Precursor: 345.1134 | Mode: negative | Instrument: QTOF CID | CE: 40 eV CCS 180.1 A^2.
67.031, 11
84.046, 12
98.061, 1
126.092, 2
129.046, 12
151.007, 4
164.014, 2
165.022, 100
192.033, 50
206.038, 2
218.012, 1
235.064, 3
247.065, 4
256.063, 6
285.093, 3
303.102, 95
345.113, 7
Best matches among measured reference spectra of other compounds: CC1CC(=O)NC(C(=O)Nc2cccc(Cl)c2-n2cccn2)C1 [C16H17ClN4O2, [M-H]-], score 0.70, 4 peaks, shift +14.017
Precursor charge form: [M-H]-
Exact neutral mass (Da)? 346.1197
Possible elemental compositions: C12H27O7PS (-2.4 ppm), C19H19FO5 (-2.8 ppm), C17H19ClN4O2 (+3.0 ppm), C16H19N4O3P (+3.5 ppm); 87 CHNOPSFCl formulas within 10 ppm
Molecular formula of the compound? C17H19ClN4O2
Major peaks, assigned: 303.102 C15H16ClN4O-; 256.063 C14H11ClN3-; 247.065 C13H12ClN2O-; 192.033 C9H7ClN3-; 84.046 C4H6NO-; 67.031 C3H3N2-
What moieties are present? amide; benzene ring; piperidine; pyrazole; aryl chloride
What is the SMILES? CC(=O)N1CCCC(C(=O)Nc2cccc(Cl)c2-n2cccn2)C1
